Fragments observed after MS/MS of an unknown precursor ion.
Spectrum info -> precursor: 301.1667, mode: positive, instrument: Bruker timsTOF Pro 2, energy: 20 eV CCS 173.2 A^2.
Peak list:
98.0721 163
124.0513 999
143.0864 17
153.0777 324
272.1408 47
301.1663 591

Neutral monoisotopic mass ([M+H]+): 301.1667 - 1.0073 = 300.1594 Da
Accurate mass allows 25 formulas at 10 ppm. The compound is C16H20N4O2 (+2.7 ppm, 9 rings plus double bonds).
Peak-by-peak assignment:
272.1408 C15H18N3O2+, loss of CH3N
153.0777 C6H9N4O+, loss of C10H12O
124.0513 C5H6N3O+, loss of C11H15NO
98.0721 C4H8N3+, loss of C12H13NO2
Fragment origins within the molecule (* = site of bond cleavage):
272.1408 *c1c(C(=O)NCC2CCOC2c2ccccc2)cnn1*
153.0777 *CNC(=O)c1cnn(C)c1N
124.0513 *C(=O)c1cnn(C)c1N
98.0721 *c1cnn(C)c1N
The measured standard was 5-amino-1-methyl-N-{[(2S,3R)-2-phenyloxolan-3-yl]methyl}-1H-pyrazole-4-carboxamide (C16H20N4O2), SMILES Cn1ncc(C(=O)NCC2CCOC2c2ccccc2)c1N.
